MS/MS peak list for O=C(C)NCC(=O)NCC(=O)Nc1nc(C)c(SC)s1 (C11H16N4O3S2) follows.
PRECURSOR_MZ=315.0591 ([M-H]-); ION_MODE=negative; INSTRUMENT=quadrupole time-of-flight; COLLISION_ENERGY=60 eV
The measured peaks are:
S [above 30% of base peak]:
142.974 [C4H3N2S2-]	143.982 [C4H4N2S2-]	170.969 [C5H3N2OS2-]
M [5-30%]:
98.036 [C3H4N3O-]	99.002	111.002 [C4H3N2S-]	129.979 [C4H4NS2-]	134.036	156.990 [C5H5N2S2-]
W [below 5%]:
78.987	112.010 [C4H4N2S-]	114.020	152.999	201.002
